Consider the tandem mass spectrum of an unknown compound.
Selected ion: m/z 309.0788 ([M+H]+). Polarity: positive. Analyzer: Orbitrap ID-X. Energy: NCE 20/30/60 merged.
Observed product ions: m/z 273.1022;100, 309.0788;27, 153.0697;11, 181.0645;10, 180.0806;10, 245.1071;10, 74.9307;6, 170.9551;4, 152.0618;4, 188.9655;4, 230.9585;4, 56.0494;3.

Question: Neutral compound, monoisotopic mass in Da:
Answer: 308.0716
Question: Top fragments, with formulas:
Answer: 273.1022 C18H13N2O+, 181.0645 C13H9O+, 153.0697 C12H9+
Question: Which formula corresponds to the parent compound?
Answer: C18H13ClN2O
Question: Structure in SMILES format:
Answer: O=C(Nc1cccnc1Cl)c1ccc(-c2ccccc2)cc1
Question: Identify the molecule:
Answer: N-(2-chloro-3-pyridinyl)[1,1'-biphenyl]-4-carboxamide
